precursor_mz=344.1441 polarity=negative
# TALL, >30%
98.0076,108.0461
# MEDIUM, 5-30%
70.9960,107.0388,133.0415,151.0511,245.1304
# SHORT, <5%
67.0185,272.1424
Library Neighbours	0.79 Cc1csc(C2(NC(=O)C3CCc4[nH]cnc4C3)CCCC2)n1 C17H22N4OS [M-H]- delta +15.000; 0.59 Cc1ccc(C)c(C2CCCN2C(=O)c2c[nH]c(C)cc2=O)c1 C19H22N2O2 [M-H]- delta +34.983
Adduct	[M-H]-
Formula	C18H23N3O2S
Smiles	Cc1csc(C2(NC(=O)c3c[nH]c(C)cc3=O)CCCCCC2)n1
Instrument	Bruker timsTOF Pro 2
Collision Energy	60 eV
Ccs	188.4
